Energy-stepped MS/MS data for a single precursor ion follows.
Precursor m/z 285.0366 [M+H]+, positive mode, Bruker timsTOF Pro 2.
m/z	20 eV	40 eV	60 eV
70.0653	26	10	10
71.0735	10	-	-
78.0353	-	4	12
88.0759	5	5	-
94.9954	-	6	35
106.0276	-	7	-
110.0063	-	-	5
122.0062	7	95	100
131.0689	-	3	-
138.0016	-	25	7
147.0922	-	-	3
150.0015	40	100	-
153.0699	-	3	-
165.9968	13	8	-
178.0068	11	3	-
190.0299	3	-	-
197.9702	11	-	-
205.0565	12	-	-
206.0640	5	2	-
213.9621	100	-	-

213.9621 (C7H4NO3S2+) dominates at low energy and 122.0062 (C6H4NS+) at high energy.
Question: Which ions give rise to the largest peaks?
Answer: 213.9621 C7H4NO3S2+, 197.9702 C7H4NO2S2+, 122.0062 C6H4NS+, 70.0653 C4H8N+
Question: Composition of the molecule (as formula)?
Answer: C11H12N2O3S2
Question: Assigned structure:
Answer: CC1(NS(=O)(=O)c2ccc3[nH]c(=O)sc3c2)CC1
Question: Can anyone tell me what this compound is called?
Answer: N-(1-methylcyclopropyl)-2-oxo-2,3-dihydro-1,3-benzothiazole-6-sulfonamide
